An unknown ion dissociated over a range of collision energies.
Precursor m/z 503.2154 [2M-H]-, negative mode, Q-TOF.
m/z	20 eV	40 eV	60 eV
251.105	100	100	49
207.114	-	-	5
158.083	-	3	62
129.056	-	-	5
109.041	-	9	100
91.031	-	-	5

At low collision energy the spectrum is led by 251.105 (C12H15N2O4-); at high energy, 109.041 (C5H5N2O-) takes over.
{"fragments": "251.105 C12H15N2O4-, 158.083 C7H12NO3-, 109.041 C5H5N2O-", "formula": "C12H16N2O4", "smiles": "O=C(O)C1(CNC(=O)c2ccc[nH]2)CCOCC1"}
